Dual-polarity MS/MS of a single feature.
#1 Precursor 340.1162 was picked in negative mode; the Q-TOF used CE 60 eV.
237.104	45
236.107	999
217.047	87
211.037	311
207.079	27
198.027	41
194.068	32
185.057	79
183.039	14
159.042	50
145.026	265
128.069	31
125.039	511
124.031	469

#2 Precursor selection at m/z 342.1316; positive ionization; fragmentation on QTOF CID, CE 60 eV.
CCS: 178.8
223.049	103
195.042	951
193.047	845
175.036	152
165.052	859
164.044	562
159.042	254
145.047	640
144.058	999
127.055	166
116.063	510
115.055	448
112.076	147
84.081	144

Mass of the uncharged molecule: 341.1235 from 340.1162 as [M-H]-; 341.1243 from 342.1316 as [M+H]+.
{"formula": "C17H18F3NO3", "fragments": "from the [M-H]- precursor, 236.107 C16H14NO-; 211.037 C11H6F3O-; 145.026 C7H4F3-; 125.039 C10H5-; 124.031 C10H4-", "smiles": "O=C(O)C1CCN(C(=O)C2CC2c2cccc(C(F)(F)F)c2)CC1"}
